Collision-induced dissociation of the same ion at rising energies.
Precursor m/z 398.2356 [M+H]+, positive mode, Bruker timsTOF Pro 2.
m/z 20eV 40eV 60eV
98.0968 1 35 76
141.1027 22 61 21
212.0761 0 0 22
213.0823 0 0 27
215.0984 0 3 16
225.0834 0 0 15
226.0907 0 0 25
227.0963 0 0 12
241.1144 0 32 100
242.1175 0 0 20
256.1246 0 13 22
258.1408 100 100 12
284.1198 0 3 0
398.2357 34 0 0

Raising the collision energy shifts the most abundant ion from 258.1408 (C15H17FN3+) to 241.1144 (C15H14FN2+).
Q: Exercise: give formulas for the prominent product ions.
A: 258.1408 C15H17FN3+, 256.1246 C15H15FN3+, 241.1144 C15H14FN2+, 226.0907 C14H11FN2+, 225.0834 C14H10FN2+, 215.0984 C13H12FN2+, 213.0823 C13H10FN2+, 212.0761 C13H9FN2+
Q: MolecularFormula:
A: C22H28FN5O
Q: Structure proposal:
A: O=C(NC1CCCCNC1)N1CCC(c2nccc(-c3ccc(F)cc3)n2)CC1
